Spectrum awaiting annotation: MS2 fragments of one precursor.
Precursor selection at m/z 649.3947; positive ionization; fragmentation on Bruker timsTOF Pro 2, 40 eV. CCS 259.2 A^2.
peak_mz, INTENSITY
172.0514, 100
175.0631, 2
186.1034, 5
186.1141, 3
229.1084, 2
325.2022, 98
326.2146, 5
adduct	[2M+H]+
formula	C19H24N4O
rdbe	10
groups	amide, benzene ring
smiles	c1cc(C(=O)N(CC2CCCCC2)C2CC2)cc(-c2ncn[nH]2)c1
